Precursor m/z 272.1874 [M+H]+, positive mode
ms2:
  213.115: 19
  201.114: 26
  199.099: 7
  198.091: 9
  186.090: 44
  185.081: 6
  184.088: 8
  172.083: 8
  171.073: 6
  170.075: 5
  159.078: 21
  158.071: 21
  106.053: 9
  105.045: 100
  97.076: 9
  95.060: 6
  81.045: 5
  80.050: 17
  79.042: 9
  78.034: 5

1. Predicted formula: C15H21N5
2. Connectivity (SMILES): n1c(NCC(C)CN)cc(CC)nc1-c1ccncc1
3. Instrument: Bruker timsTOF Pro 2
4. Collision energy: 60 eV
5. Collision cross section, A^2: 171.0
